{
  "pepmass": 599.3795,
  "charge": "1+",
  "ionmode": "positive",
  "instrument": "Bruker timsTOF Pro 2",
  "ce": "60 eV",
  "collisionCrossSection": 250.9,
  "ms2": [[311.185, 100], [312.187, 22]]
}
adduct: [2M+Na]+
formula: C16H24N4O
